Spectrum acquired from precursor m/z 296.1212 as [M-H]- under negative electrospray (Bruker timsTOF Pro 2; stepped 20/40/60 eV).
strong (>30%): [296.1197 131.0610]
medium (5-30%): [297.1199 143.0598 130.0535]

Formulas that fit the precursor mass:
C17H16FN3O (+2.5 ppm), C15H21FNO2P (-3.1 ppm), C10H13F2N9 (+7.7 ppm); 26 CHNOPSFCl formulas within 10 ppm
What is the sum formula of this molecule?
C17H16FN3O
Formula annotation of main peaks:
143.0598 C9H7N2-, 131.0610 C8H7N2-, 130.0535 C8H6N2-
Which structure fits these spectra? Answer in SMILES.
Cc1ccc(F)cc1C(=O)NCCc1nc2ccccc2[nH]1
Identity:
N-[2-(1H-1,3-benzodiazol-2-yl)ethyl]-5-fluoro-2-methylbenzamide
